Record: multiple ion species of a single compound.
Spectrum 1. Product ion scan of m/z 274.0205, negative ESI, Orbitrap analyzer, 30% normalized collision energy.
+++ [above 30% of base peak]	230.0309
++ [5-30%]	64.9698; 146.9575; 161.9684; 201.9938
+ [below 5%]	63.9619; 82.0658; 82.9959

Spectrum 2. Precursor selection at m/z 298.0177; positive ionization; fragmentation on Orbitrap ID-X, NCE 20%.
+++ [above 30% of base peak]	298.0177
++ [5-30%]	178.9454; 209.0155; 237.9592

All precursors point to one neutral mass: 275.0278 from 274.0205 as [M-H]-; 275.0285 from 298.0177 as [M+Na]+.
1. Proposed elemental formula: C10H13NO4S2
2. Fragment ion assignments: from the [M+Na]+ precursor, 237.9592 C7H5NNaO3S2+
3. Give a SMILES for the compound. O=C(O)C1CCCN(S(=O)(=O)c2cccs2)C1
